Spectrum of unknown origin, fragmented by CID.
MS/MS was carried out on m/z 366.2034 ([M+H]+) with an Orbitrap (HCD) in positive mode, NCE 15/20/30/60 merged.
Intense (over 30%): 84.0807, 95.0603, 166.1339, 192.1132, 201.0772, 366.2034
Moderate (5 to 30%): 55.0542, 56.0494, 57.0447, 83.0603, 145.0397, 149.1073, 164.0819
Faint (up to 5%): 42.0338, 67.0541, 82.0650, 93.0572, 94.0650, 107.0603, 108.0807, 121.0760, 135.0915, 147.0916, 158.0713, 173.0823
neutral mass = 365.1964
precursor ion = C19H24N7O+
fragments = 201.0772 C10H9N4O+, 192.1132 C10H14N3O+, 166.1339 C9H16N3+, 95.0603 C5H7N2+, 84.0807 C5H10N+
diagnostic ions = 84.0807 = tetrahydropyridinium (piperidine type)
formula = C19H23N7O
rdbe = 12
groups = urea, benzene ring, piperidine, pyrazole
smiles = c1(C2CCN(C(=O)Nc3cccc(-c4ncn(C)n4)c3)CC2)cn[nH]c1C
